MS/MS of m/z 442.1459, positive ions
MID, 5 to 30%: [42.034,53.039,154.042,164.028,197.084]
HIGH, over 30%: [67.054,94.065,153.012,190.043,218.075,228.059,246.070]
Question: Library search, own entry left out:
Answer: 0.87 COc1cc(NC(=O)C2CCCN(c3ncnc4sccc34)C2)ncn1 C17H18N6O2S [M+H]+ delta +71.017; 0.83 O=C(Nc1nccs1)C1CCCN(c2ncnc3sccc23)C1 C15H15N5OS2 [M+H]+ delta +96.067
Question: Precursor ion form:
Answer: [M+H]+
Question: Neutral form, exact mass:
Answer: 441.1390
Question: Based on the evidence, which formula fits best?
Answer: C22H24ClN5OS
Question: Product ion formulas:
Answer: 246.070 C12H12N3OS+; 228.059 C12H10N3S+; 218.075 C11H12N3S+; 94.065 C6H8N+; 67.054 C5H7+
Question: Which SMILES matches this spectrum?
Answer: O=C(C1CCCN(c2nc3cccnc3s2)C1)N1CCN(c2cccc(Cl)c2)CC1
Question: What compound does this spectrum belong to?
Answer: 1-(3-CHLOROPHENYL)-4-(1-{[1,3]THIAZOLO[5,4-B]PYRIDIN-2-YL}PIPERIDINE-3-CARBONYL)PIPERAZINE
Question: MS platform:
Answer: Orbitrap ID-X
Question: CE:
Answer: NCE 60%
